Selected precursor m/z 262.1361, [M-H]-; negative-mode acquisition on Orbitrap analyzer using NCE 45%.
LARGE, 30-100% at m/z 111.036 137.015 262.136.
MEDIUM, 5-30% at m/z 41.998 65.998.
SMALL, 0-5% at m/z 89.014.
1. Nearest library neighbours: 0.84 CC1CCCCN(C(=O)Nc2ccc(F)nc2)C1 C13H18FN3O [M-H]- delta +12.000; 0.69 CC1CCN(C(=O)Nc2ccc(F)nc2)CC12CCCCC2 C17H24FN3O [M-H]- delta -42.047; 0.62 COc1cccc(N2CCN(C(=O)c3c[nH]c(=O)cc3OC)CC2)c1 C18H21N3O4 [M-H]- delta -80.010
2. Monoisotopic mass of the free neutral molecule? 263.1434
3. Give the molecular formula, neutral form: C14H18FN3O
4. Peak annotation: 137.015 C6H2FN2O-, 111.036 C5H4FN2-, 65.998 C3NO-
5. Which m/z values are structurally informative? 41.998 = cyanate
6. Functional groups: urea, pyridine, piperidine, aryl fluoride
7. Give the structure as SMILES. O=C(Nc1ccc(F)nc1)N1CC2CCCC(C2)C1
